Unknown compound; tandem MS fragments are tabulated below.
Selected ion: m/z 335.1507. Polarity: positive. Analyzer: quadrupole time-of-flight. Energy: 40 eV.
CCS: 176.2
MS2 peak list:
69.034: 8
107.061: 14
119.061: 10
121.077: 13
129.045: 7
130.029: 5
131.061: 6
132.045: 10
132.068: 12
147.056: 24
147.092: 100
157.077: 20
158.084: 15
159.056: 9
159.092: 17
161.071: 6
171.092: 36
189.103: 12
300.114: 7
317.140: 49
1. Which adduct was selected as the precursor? [M+H]+
2. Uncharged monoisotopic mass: 334.1430
3. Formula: C19H18N4O2
4. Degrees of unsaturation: 13
5. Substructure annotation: lactam; aniline nitrogen; benzene ring; pyrimidine
6. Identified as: 4-methyl-5-[(4-oxo-3,4-dihydroquinazolin-2-yl)methyl]-2,3,4,5-tetrahydro-1H-1,5-benzodiazepin-2-one
7. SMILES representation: CC1CC(=O)Nc2ccccc2N1Cc1nc2ccccc2c(=O)[nH]1
